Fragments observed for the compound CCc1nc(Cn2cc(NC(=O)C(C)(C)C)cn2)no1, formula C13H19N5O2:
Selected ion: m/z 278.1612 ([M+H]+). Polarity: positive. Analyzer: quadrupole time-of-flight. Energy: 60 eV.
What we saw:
abundant [30-100%]: 151.0868 [C8H11N2O+], 137.0711 [C7H9N2O+], 95.0246 [C4H3N2O+], 69.0453 [C3H5N2+] | less abundant [5-30%]: 153.1033, 136.0878 [C7H10N3+], 135.0555 [C7H7N2O+], 125.0838, 122.0345 [C5H4N3O+], 111.0667, 109.0766, 97.0399 [C4H5N2O+], 96.0561 [C4H6N3+], 94.0406 [C4H4N3+], 84.0562 [C3H6N3+], 82.0661 [C5H8N+], 68.0133 [C3H2NO+], 67.0295 [C3H3N2+] | low abundance [0-5%]: 123.0558, 83.0488 [C5H7O+]
